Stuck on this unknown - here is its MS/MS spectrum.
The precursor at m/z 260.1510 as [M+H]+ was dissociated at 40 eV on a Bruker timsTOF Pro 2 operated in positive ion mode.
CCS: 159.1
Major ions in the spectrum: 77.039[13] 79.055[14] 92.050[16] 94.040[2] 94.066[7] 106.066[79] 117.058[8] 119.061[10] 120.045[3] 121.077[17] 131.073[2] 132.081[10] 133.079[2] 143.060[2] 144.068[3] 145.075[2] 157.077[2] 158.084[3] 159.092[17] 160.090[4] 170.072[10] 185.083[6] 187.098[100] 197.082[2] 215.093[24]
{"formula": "C13H17N5O", "smiles": "Cc1ccc(CNc2[nH]ncc2C(=O)N(C)C)nc1", "name": "N,N-dimethyl-5-{[(5-methylpyridin-2-yl)methyl]amino}-1H-pyrazole-4-carboxamide"}
